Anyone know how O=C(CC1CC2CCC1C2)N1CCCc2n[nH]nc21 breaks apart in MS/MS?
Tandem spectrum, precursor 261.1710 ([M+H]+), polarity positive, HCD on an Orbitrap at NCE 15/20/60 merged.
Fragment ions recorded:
53.039	2% (C4H5+),
67.054	16% (C5H7+),
68.050	2% (C4H6N+),
70.065	10% (C4H8N+),
80.050	3% (C5H6N+),
95.086	3% (C7H11+),
109.101	7% (C8H13+),
125.082	100% (C5H9N4+),
137.096	3% (C9H13O+)
